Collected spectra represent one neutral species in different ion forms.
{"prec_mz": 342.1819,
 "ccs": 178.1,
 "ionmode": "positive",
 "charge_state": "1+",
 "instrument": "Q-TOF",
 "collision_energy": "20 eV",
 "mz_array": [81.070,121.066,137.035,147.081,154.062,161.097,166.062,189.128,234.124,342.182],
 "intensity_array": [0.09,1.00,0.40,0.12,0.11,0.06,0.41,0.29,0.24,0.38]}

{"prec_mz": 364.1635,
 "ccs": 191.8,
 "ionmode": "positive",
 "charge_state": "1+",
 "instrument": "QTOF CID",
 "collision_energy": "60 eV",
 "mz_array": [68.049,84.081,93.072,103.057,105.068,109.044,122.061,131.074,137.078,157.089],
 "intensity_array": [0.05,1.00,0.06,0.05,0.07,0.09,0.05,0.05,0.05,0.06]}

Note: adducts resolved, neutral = 341.1746 from 342.1819 as [M+H]+, 341.1743 from 364.1635 as [M+Na]+.
{"formula": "C19H23N3O3", "fragments": "from the [M+H]+ precursor, 234.124 C12H16N3O2+, 189.128 C13H17O+, 166.062 C7H8N3O2+, 137.035 C6H5N2O2+, 121.066 C8H9O+", "smiles": "COc1ccc(C2CCCCCN2C(=O)c2ccc(=O)n(C)n2)cc1"}
